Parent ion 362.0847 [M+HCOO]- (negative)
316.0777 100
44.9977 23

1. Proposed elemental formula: C17H13F2NO3
2. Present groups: amide; benzene ring
3. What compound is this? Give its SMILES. O=C(NC1Cc2ccccc2C1)c1ccc2c(c1)OC(F)(F)O2
4. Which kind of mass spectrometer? Orbitrap ID-X
5. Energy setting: NCE 15
